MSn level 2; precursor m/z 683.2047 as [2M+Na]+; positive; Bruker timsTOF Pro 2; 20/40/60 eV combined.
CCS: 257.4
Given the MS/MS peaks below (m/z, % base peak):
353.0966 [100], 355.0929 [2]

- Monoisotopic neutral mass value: 330.1072
- Suggest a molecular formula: C14H22N2O3S2
- Peak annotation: 353.0966 C14H22N2NaO3S2+
